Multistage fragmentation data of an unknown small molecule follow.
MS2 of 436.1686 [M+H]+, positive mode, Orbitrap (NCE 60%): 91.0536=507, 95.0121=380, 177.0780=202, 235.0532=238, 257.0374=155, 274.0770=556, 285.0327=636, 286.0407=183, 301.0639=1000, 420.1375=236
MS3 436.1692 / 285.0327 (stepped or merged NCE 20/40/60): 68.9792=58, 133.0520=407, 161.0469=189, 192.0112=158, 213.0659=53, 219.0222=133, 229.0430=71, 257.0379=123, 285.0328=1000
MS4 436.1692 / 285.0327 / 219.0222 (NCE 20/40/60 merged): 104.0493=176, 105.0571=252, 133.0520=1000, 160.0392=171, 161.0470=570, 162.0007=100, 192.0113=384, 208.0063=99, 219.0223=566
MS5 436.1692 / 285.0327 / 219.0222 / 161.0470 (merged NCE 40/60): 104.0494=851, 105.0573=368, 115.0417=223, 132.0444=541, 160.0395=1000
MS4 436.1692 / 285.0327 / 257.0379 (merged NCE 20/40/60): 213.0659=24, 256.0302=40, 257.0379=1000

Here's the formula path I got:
C24H26N3O3S+, minus C10H17N gives C14H9N2O3S+, minus CO gives C13H9N2O2S+
Q: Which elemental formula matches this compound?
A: C24H25N3O3S
Q: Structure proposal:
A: CCN(Cc1ccccc1)C(=O)Cc1csc2nc(-c3ccc(OC)c(OC)c3)cn12
